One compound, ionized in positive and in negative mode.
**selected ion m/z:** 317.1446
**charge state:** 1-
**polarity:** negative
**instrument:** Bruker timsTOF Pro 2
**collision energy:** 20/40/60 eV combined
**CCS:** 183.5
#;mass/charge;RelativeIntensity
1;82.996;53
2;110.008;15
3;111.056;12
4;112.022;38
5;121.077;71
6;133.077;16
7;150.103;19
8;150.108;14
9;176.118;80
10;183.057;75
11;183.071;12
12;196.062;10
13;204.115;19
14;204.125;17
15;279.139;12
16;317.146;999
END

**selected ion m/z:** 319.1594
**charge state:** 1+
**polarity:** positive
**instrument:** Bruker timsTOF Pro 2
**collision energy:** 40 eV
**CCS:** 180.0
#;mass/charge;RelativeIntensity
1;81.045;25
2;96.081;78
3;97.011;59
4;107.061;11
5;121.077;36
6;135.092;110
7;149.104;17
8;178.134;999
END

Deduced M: 318.1519 from 317.1446 as [M-H]-, 318.1521 from 319.1594 as [M+H]+.
- Which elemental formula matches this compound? C16H22N4OS
- Note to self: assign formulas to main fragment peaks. from the [M+H]+ precursor, 178.134 C10H16N3+, 135.092 C8H11N2+, 121.077 C7H9N2+, 97.011 C5H5S+, 96.081 C6H10N+
- Report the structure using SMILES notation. CC(C(=O)NCc1cccs1)N1CCCC(c2ccn[nH]2)C1
- Common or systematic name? 2-[3-(1H-pyrazol-5-yl)piperidin-1-yl]-N-[(thiophen-2-yl)methyl]propanamide
